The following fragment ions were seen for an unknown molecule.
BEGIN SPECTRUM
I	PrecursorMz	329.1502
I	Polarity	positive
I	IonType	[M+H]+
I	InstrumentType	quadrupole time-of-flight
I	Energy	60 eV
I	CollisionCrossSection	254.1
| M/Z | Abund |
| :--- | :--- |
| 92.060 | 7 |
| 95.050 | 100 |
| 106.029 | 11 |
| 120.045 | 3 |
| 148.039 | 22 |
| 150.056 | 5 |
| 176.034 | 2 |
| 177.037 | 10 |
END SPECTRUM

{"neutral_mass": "328.1423", "fragments": "150.056 C8H8NO2+; 148.039 C8H6NO2+; 120.045 C7H6NO+; 106.029 C6H4NO+; 95.050 C6H7O+", "formula": "C18H20N2O4", "groups": "amide, lactam, benzene ring, furan", "smiles": "CC(C)N(Cc1ccc(C)o1)C(=O)c1ccc2c(c1)NC(=O)CO2"}
